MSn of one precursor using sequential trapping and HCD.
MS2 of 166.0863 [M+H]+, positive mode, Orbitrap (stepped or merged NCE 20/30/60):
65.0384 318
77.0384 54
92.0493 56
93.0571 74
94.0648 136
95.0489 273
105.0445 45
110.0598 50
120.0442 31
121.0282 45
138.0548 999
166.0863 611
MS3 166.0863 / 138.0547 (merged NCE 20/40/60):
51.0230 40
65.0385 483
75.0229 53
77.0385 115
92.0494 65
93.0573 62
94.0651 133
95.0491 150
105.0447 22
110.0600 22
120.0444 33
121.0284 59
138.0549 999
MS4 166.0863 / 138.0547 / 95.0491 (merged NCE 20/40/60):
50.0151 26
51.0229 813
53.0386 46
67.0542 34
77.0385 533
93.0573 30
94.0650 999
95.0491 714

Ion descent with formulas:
C9H12NO2+, minus C2H4 gives C7H8NO2+, minus CHNO gives C6H7O+
formula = C9H11NO2
smiles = CCOC(=O)c1cccc(N)c1
name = Ethyl 3-aminobenzoate
